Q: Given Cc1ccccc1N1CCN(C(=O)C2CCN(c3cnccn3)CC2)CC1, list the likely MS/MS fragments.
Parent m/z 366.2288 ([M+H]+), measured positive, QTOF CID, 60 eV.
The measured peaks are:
m/z,интенсивность
79.0300,12.8
81.0455,6.2
107.0614,7.3
108.0565,100.0
119.0740,6.4
120.0573,5.2
134.0723,46.4
134.0973,14.6
146.0722,6.5
160.0878,9.2
162.1036,23.8
172.0879,8.5
